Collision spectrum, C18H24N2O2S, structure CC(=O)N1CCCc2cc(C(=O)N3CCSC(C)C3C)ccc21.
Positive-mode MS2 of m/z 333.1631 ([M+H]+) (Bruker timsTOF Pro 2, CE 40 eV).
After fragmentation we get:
132.0814 (63), 160.0765 (999), 202.0871 (374)
CCS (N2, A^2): 182.7
